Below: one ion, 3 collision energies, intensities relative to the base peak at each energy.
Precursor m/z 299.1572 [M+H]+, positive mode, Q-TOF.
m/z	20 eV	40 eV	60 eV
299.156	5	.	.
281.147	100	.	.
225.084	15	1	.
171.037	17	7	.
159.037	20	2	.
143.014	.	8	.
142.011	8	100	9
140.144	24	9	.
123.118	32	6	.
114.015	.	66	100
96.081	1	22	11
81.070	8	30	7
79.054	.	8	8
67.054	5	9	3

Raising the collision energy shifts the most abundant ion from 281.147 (C15H19F2N2O+) to 114.015 (C5H2F2N+).
What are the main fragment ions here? 281.147 C15H19F2N2O+; 225.084 C11H11F2N2O+; 171.037 C7H5F2N2O+; 159.037 C6H5F2N2O+; 142.011 C6H2F2NO+; 140.144 C9H18N+; 123.118 C9H15+; 114.015 C5H2F2N+. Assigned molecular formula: C15H20F2N2O2. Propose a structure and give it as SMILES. CC(C)CC1(CO)CCCN1C(=O)c1ncc(F)cc1F. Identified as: [1-(3,5-difluoropyridine-2-carbonyl)-2-(2-methylpropyl)pyrrolidin-2-yl]methanol.
